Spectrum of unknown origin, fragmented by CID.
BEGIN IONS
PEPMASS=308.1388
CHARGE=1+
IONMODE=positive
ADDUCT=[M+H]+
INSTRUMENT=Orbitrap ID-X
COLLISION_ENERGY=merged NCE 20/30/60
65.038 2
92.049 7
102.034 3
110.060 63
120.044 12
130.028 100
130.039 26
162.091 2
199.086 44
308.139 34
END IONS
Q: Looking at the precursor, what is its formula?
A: C18H18N3O2+
Q: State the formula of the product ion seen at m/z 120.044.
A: C7H6NO+
Q: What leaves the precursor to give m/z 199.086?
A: C6H7NO
Q: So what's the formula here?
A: C18H17N3O2
Q: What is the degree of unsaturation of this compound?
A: 12
Q: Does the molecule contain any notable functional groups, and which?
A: amide; nitrile; benzene ring; pyridine; pyrrolidine
Q: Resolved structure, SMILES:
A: Cc1cccc(OC2CCN(C(=O)c3ccc(C#N)cc3)C2)n1
